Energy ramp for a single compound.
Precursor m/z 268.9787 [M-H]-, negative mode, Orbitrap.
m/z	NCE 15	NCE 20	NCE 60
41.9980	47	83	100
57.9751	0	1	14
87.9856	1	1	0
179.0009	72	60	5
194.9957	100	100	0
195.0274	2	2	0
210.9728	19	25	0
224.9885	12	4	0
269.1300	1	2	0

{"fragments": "224.9885 C9H6ClN2OS-, 210.9728 C8H4ClN2OS-, 179.0009 C8H4ClN2O-", "formula": "C10H7ClN2O3S", "smiles": "O=C(O)CSc1nnc(-c2ccc(Cl)cc2)o1"}
